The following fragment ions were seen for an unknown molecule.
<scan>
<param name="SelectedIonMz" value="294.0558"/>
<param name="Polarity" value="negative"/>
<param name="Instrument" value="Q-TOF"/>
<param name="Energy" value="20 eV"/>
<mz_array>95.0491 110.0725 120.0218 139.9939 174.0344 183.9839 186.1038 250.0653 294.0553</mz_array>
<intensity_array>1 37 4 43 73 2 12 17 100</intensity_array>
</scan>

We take [M-H]-, so the intact neutral weighs 294.0558 + 1.0073 = 295.0631 Da.
Searched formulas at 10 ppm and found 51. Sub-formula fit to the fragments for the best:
C12H13N3O4S +1.4 ppm, 100%
C9H14FN3O5S -2.5 ppm, 100%
C10H18NO5PS -4.2 ppm, 100%
Tie-break: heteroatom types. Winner C12H13N3O4S (+1.4 ppm, RDBE 8); runner-up C9H14FN3O5S needs more element kinds.
Peak-by-peak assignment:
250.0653 C11H12N3O2S-, loss of carbon dioxide (CO2)
174.0344 C5H8N3O2S-, loss of C7H4O2
139.9939 C4H2N3OS-, loss of C8H10O3
110.0725 C5H8N3-, loss of C7H4O4S
Putative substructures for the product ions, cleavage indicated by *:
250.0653 *c1cccc(S(=O)(=O)Nc2cc(C)nn2C)c1
174.0344 *S(=O)(=O)Nc1cc(C)nn1C
110.0725 *Nc1cc(C)nn1C
The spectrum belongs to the C12H13N3O4S compound Cc1cc(NS(=O)(=O)c2cccc(C(=O)O)c2)n(C)n1.
